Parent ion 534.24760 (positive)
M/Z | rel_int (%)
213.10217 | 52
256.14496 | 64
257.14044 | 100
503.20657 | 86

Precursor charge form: [M+H]+
Identify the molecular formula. C30H30F3N5O
Q: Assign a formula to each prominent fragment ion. 503.20657 C29H26F3N4O+; 257.14044 C14H17N4O+; 213.10217 C13H13N2O+
In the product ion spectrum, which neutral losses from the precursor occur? CH5N (methylamine) to 503.20657
Candidate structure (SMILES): CNC(=O)CCc1cc(-c2ccc(-c3ccc(C(F)(F)F)cc3)cc2)nn1-c1ccc(N2CCNCC2)cc1
Substance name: ILK-IN-2
Instrument: Orbitrap ID-X
Energy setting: NCE 45%
